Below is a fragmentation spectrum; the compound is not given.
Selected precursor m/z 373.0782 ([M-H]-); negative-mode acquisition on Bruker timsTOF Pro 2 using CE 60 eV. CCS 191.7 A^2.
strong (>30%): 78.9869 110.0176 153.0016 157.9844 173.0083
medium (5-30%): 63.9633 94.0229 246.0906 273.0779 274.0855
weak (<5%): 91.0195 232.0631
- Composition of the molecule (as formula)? C17H15FN4O3S
- Assigned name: 2-fluoro-5-methanesulfonyl-N-[3-(4-methyl-4H-1,2,4-triazol-3-yl)phenyl]benzamide
- Compound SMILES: Cn1cnnc1-c1cccc(NC(=O)c2cc(S(C)(=O)=O)ccc2F)c1
